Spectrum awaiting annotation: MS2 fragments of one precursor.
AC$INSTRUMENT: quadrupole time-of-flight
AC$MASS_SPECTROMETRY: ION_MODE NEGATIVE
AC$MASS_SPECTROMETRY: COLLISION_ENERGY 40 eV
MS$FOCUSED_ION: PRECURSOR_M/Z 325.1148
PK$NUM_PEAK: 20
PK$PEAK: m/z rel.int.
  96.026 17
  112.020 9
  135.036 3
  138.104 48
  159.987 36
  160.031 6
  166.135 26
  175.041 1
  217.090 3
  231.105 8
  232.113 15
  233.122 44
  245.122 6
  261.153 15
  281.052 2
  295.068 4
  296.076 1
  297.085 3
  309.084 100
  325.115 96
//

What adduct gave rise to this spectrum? [M-H]-
Write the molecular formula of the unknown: C14H19FN4O2S
Any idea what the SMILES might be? CCn1nc(C(C)(C)C)cc1NS(=O)(=O)c1cncc(F)c1
What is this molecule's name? N-(3-tert-butyl-1-ethyl-1H-pyrazol-5-yl)-5-fluoropyridine-3-sulfonamide
